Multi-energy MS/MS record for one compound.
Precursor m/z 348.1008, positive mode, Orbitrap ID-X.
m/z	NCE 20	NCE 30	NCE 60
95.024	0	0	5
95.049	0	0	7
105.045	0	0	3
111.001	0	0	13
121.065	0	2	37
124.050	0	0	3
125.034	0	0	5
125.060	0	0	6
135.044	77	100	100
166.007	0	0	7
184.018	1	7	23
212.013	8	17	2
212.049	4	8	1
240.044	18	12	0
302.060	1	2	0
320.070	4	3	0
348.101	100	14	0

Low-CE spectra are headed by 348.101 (C16H18N3O4S+); high-CE spectra are headed by 135.044 (C8H7O2+).
1. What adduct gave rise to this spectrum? [M+H]+
2. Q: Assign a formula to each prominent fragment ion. 240.044 C9H10N3O3S+, 184.018 C6H6N3O2S+, 135.044 C8H7O2+, 121.065 C8H9O+, 111.001 C4H3N2S+
3. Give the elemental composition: C16H17N3O4S
4. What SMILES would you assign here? CCOC(=O)c1cnc(SCC(=O)c2ccc(OC)cc2)nc1N
